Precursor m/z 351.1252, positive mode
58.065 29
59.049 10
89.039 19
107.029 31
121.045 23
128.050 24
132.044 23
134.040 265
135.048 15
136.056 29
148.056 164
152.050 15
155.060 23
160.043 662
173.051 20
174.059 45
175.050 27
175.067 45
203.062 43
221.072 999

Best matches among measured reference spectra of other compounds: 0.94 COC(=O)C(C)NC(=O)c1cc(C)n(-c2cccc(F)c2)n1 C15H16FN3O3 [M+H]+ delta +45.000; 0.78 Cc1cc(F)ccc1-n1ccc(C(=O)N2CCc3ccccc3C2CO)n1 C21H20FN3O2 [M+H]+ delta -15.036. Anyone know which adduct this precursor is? [M+H]+. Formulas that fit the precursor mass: C19H15FN4O2 (+0.1 ppm), C20H19N2O2P (-1.4 ppm), C9H21F3N6OS2 (+2.5 ppm); 47 CHNOPSFCl formulas within 5 ppm. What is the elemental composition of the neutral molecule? C19H15FN4O2. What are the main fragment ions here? 203.062 C11H8FN2O+; 175.067 C10H8FN2+; 174.059 C10H7FN2+; 160.043 C9H5FN2+. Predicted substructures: amide, lactam, benzene ring, pyrazole, aryl fluoride. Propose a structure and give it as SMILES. Cc1cc(C(=O)Nc2ccc3c(c2)C(=O)NC3)nn1-c1ccc(F)cc1. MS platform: Orbitrap ID-X. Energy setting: NCE 60.
